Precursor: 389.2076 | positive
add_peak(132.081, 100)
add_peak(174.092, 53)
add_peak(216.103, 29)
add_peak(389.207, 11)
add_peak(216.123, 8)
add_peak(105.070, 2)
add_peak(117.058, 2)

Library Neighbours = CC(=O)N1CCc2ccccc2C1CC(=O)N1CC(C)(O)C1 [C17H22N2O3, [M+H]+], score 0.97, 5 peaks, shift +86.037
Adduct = [M+H]+
Formula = C21H28N2O5
Precursor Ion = C21H29N2O5+
Smiles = C(C(=O)N1CCC(C(OC)C(=O)O)CC1)C1c2ccccc2CCN1C(C)=O
Instrument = Bruker timsTOF Pro 2
Collision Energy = 20/40/60 eV combined
Ccs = 192.2
